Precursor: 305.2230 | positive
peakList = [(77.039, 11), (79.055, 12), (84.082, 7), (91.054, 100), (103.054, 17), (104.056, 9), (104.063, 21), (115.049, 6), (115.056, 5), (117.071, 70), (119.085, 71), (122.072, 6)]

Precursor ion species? [M+H]+
Formula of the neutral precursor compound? C18H28N2O2
Signature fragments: 91.054 = benzyl/tropylium, 84.082 = tetrahydropyridinium (piperidine type), 77.039 = phenyl
Can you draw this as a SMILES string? CCN(CC(=O)O)C1CCN(C(C)c2cccc(C)c2)CC1
Which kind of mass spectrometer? Bruker timsTOF Pro 2
Energy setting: 60 eV
Collision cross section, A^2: 169.7
